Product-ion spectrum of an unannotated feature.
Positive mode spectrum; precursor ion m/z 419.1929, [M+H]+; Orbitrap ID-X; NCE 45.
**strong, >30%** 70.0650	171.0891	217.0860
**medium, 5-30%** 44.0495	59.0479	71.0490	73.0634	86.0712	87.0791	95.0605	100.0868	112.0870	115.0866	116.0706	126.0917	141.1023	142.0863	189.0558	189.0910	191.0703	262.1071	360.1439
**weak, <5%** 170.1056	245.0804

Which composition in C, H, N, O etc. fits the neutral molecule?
C20H26N4O6
Name:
EiM08-08824
Q: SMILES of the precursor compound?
CCc1cc(=O)oc2cc(OC(C)C(=O)NC(CCCN=C(N)N)C(=O)O)ccc12
